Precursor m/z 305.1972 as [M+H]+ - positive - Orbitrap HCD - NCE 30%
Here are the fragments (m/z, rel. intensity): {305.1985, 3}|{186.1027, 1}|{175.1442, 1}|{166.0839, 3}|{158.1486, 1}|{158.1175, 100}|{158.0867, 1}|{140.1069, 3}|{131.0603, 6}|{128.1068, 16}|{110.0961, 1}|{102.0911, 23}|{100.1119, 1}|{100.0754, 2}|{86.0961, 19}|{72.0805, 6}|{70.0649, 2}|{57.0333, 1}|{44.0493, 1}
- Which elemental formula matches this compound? C16H24N4O2
- Propose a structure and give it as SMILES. CC1COCC(CO)(CNCc2cccc3[nH]ncc23)N1C
